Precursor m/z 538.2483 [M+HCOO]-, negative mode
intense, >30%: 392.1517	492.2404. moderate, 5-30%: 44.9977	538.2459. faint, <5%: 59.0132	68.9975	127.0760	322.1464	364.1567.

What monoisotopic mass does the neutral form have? 493.2498
What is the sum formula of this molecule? C26H39NO6S
Which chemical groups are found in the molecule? lactone, ketone, alcohol, thiazole, epoxide
In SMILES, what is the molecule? CC(=Cc1csc(C)n1)C1CC2OC2CCCC(C)C(O)C(C)C(=O)C(C)(C)C(O)CC(=O)O1
Give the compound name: Epothilone A
What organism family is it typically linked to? Polyangiaceae
Instrument: Orbitrap ID-X
Collision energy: 15% (normalized)
